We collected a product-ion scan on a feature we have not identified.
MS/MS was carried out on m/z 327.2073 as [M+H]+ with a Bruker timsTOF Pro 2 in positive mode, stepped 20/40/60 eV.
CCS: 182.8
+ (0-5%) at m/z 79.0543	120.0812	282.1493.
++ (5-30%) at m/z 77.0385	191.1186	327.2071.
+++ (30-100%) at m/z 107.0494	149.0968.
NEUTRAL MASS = 326.1994
PRECURSOR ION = C20H27N2O2+
FRAGMENTS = 191.1186 C11H15N2O+, 149.0968 C10H13O+, 120.0812 C8H10N+, 107.0494 C7H7O+, 77.0385 C6H5+
DIAGNOSTIC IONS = 107.0494 = hydroxybenzyl, 77.0385 = phenyl
FORMULA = C20H26N2O2
RDBE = 9
GROUPS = amide, aniline nitrogen, benzene ring
SMILES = CCCOc1ccc(CNc2cc(C(=O)NCC)ccc2C)cc1
